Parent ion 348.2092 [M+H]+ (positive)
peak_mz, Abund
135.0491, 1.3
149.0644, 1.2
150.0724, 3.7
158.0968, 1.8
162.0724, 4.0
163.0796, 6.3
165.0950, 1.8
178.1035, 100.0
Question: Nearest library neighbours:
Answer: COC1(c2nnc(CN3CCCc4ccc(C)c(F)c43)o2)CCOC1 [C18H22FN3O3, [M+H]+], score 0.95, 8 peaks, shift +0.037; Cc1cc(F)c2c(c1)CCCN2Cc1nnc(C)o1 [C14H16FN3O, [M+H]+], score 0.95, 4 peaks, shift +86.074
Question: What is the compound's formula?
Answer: C19H26FN3O2
Question: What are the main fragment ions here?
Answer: 178.1035 C11H13FN+, 163.0796 C10H10FN+, 162.0724 C10H9FN+
Question: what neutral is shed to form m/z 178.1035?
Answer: C8H14N2O2
Question: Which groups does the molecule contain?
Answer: amide, aniline nitrogen, benzene ring, piperidine, aryl fluoride
Question: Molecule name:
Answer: N-(1-acetylpiperidin-4-yl)-2-(8-fluoro-5-methyl-1,2,3,4-tetrahydroquinolin-1-yl)acetamide
Question: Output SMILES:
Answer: CC(=O)N1CCC(NC(=O)CN2CCCc3c(C)ccc(F)c32)CC1
Question: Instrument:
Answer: Bruker timsTOF Pro 2
Question: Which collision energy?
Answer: 40 eV
Question: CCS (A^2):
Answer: 177.2
